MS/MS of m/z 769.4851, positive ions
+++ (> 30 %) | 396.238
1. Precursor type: [2M+Na]+
2. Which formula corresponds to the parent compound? C20H31N5O2
3. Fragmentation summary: 396.238 C20H31N5NaO2+
4. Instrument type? Bruker timsTOF Pro 2
5. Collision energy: 20 eV
6. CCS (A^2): 272.3
